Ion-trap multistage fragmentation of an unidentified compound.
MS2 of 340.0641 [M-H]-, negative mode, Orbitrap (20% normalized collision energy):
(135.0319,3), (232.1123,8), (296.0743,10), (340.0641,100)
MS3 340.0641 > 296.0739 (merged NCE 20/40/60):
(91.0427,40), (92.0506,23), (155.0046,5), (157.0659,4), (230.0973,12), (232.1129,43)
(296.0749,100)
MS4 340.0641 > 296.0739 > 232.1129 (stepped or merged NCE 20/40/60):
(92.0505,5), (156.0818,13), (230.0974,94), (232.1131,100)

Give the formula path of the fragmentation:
C18H14NO4S- -(CO2)-> C17H14NO2S-
FORMULA: C18H15NO4S
SMILES: Cc1ccc(S(=O)(=O)Nc2ccccc2C(=O)O)c2ccccc12
